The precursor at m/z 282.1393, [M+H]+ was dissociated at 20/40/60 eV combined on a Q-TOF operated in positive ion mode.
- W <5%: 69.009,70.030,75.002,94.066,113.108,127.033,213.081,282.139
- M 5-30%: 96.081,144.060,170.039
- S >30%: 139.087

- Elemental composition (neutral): C12H19N5OS
- Fragment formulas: 144.060 C5H10N3S+, 139.087 C7H11N2O+, 96.081 C6H10N+
- Annotated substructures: tertiary amine; urea
- Predicted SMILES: CC(C)c1nnc(NC(=O)NCCN2CC=CC2)s1
